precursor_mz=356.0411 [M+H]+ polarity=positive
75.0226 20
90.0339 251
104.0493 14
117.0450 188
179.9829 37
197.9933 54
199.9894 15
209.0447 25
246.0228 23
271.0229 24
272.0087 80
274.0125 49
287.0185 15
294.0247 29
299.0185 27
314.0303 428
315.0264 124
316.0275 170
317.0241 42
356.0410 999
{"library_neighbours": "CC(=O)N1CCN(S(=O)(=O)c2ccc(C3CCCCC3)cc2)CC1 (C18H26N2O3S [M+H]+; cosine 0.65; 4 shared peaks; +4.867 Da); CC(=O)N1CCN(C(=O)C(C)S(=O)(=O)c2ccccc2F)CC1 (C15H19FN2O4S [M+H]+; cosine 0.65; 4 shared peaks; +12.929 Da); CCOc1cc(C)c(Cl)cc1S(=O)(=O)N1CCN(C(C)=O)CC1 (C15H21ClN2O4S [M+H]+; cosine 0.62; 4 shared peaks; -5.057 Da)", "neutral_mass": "355.0335", "formula": "C15H9ClF3N3O2", "groups": "benzene ring; pyridine; trifluoromethyl; aryl chloride", "smiles": "Cc1nc(-c2ccc(Oc3ncc(C(F)(F)F)cc3Cl)cc2)no1", "instrument": "Bruker timsTOF Pro 2", "collision_energy": "stepped 20/40/60 eV", "ccs": "179.1"}
